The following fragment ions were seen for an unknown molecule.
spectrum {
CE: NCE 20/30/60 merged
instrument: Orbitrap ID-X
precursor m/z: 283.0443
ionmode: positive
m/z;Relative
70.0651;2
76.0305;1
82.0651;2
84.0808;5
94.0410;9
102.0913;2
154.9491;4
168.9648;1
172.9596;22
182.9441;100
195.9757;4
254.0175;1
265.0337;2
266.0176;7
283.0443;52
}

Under [M+H]+, neutral M equals 283.0443 - 1.0073 = 282.0370 Da.
Allowing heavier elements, C12H15BrN2O fits at +0.9 ppm (RDBE 6).
Fragment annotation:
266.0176 C12H13BrNO+, loss of ammonia (H3N)
195.9757 C8H7BrN+, loss of C4H9NO
182.9441 C7H4BrO+, loss of C5H12N2
94.0410 C6H6O+, loss of C6H10BrN2
84.0808 C5H10N+, loss of C7H6BrNO
Annotated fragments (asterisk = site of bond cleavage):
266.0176 *CC1CCN(C(=O)c2ccc(Br)cc2)C1
182.9441 *C(=O)c1ccc(Br)cc1
Note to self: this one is NCC1CCN(C(=O)c2ccc(Br)cc2)C1, C12H15BrN2O.
